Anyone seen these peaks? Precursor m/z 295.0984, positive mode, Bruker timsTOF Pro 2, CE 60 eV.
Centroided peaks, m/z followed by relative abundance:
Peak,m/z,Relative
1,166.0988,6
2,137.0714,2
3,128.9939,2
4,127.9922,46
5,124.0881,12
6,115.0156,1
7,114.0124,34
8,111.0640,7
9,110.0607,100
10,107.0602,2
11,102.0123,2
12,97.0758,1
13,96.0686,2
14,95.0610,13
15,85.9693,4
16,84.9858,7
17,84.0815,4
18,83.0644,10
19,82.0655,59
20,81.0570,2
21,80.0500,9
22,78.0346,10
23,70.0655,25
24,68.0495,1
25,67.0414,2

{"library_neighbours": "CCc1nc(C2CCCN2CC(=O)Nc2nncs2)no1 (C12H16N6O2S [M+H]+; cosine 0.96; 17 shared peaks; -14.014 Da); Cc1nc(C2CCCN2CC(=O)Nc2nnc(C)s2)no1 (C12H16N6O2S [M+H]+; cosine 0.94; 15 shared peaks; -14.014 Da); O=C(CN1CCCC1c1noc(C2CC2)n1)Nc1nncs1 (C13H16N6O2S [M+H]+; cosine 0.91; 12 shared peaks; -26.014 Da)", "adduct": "[M+H]+", "formula": "C11H14N6O2S", "groups": "amide; tertiary amine; pyrrolidine", "smiles": "Cc1nc(C2CCCN2CC(=O)Nc2nncs2)no1", "name": "2-[2-(5-methyl-1,2,4-oxadiazol-3-yl)pyrrolidin-1-yl]-N-(1,3,4-thiadiazol-2-yl)acetamide"}
